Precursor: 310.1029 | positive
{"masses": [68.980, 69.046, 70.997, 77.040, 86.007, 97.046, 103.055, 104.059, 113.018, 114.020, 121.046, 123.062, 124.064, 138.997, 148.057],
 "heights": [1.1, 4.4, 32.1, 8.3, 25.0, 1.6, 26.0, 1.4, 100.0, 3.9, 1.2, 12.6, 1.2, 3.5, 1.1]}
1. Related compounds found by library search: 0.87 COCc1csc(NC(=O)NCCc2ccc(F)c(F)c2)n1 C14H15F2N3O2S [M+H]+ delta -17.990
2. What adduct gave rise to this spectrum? [M+H]+
3. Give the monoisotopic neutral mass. 309.0947
4. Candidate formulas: C9H19F3NO5P (+1.1 ppm), C14H16FN3O2S (+2.9 ppm), C8H18F3N3O4S (-4.5 ppm), C9H19N5O3S2 (+8.7 ppm), C11H17F6NS (-9.6 ppm); 48 CHNOPSFCl formulas within 10 ppm
5. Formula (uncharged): C14H16FN3O2S
6. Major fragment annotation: 123.062 C8H8F+; 69.046 C3H5N2+
7. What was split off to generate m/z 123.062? C6H9N3O2S
8. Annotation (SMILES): COCc1csc(NC(=O)NCCc2ccccc2F)n1
9. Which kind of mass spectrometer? Bruker timsTOF Pro 2
10. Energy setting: 60 eV
11. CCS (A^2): 169.2
